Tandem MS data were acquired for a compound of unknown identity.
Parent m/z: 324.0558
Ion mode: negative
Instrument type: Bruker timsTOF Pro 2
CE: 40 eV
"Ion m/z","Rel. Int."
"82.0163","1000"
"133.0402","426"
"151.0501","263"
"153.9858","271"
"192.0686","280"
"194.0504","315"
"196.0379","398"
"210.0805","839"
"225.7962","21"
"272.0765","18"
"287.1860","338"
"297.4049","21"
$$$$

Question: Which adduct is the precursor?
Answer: [M-H]-
Question: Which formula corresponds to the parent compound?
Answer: C14H13ClFN3O3
Question: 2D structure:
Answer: O=C(NC1COCC1Oc1cn[nH]c1)c1cccc(F)c1Cl
